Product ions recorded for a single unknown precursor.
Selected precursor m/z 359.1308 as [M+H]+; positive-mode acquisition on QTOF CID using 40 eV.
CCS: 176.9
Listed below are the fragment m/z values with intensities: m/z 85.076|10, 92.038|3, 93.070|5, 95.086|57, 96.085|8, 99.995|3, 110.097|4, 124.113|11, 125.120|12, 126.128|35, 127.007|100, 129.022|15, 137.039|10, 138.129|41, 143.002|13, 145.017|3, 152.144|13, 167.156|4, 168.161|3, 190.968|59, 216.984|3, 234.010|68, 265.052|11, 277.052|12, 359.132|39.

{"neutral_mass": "358.1230", "precursor_ion": "C15H24ClN4O2S+", "fragments": "234.010 C7H9ClN3O2S+; 190.968 C5H4ClN2O2S+; 95.086 C7H11+", "formula": "C15H23ClN4O2S", "rdbe": "6", "groups": "tertiary amine, aniline nitrogen, sulfonamide, pyridine, piperazine, aryl chloride", "name": "5-chloro-3-({4-methyl-1,4-diazaspiro[5.5]undecan-1-yl}sulfonyl)pyridin-2-amine", "smiles": "Nc1ncc(Cl)cc1S(=O)(=O)N1CCN(C)CC12CCCCC2"}
